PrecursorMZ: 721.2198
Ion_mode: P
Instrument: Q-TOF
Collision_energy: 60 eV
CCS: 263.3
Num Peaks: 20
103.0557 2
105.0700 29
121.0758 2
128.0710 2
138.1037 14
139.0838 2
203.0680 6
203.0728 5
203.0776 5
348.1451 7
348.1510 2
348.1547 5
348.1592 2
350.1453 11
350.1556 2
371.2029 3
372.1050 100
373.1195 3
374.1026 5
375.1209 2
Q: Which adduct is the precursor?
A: [2M+Na]+
Q: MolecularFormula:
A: C18H20FNO3S
Q: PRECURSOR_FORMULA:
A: C36H40F2N2NaO6S2+
Q: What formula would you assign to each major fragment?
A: 105.0700 C8H9+
Q: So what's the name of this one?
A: N-[(3-fluoro-4-methylphenyl)methyl]-2-[(3-methylphenyl)methanesulfonyl]acetamide
Q: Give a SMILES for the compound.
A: c1c(C)cccc1CS(=O)(=O)CC(=O)NCc1ccc(C)c(F)c1
